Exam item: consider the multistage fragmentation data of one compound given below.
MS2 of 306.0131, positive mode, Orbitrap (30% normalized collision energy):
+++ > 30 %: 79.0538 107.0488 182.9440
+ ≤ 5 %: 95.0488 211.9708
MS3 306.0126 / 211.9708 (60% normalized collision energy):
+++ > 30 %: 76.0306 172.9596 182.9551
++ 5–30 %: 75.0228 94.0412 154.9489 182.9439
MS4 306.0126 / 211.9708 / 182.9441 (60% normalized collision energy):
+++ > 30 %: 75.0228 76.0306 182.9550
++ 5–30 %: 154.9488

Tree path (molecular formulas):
C14H13BrNO2+, minus C6H6O gives C8H7BrNO+, minus CH3N gives C7H4BrO+
How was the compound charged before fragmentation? [M+H-H2O]+
Give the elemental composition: C14H14BrNO3
Predicted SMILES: Brc1cccc(C(=O)NCCC(O)c2ccoc2)c1
